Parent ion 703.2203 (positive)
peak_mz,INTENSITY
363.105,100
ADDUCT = [2M+Na]+
FORMULA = C15H15F3N4O2
PRECURSOR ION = C30H30F6N8NaO4+
INSTRUMENT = Bruker timsTOF Pro 2
COLLISION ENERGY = 20/40/60 eV combined
CCS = 252.1
